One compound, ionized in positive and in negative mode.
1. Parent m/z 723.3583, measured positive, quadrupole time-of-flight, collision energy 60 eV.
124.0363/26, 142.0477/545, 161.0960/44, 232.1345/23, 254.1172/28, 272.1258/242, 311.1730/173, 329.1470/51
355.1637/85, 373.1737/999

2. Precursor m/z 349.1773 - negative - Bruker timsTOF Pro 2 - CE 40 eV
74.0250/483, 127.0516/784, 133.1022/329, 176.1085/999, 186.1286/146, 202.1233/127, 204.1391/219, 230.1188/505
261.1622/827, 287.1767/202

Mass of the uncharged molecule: 350.1845 from 723.3583 as [2M+Na]+, 350.1846 from 349.1773 as [M-H]-.
Give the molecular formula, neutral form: C18H26N2O5
Write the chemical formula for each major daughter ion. from the [M-H]- precursor, 261.1622 C15H21N2O2-; 230.1188 C14H16NO2-; 176.1085 C11H14NO-; 127.0516 C5H7N2O2-; 74.0250 C2H4NO2-
Molecule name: 2-[(2S)-2-[(4-tert-butylphenyl)formamido]propanamido]-3-hydroxybutanoic acid
Deduced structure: C(=O)(O)C(NC(=O)C(C)NC(=O)c1ccc(C(C)(C)C)cc1)C(C)O
